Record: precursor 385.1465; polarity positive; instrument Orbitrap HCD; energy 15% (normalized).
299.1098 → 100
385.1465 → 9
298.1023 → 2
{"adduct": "[M+H]+", "formula": "C22H24O4S", "precursor_ion": "C22H25O4S+", "fragments": "299.1098 C18H19O2S+", "name": "Elafibranor", "smiles": "CSc1ccc(C(=O)C=Cc2cc(C)c(OC(C)(C)C(=O)O)c(C)c2)cc1"}
